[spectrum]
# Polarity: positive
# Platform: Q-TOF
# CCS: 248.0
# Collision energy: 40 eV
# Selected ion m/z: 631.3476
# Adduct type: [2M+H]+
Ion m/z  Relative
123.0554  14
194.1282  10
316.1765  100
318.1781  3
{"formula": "C16H21N5O2", "smiles": "Cc1c(C(=O)N2CC3CCCC3(c3nc(C)no3)C2)n[nH]c1C"}
